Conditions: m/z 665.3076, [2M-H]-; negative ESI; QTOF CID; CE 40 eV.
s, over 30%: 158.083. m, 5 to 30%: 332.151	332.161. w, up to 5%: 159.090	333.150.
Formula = C18H23NO5
Fragments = 332.151 C18H22NO5-; 158.083 C7H12NO3-
Rdbe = 8
Smiles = O=C(O)CN(C(=O)Cc1ccc2c(c1)CCCO2)C1CCOCC1
